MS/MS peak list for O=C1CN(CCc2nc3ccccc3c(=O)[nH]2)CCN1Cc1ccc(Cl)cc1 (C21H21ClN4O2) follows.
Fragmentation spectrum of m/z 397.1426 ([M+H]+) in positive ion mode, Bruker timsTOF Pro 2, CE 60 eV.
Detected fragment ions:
* 89.040=2% (C7H5+)
* 103.055=5% (C8H7+)
* 125.016=100% (C7H6Cl+)
* 131.073=3% (C9H9N+)
* 137.016=3% (C8H6Cl+)
* 139.032=12% (C8H8Cl+)
* 166.043=23% (C9H9ClN+)
* 180.058=3% (C10H11ClN+)
* 194.062=4%
* 209.085=11% (C11H14ClN2+)
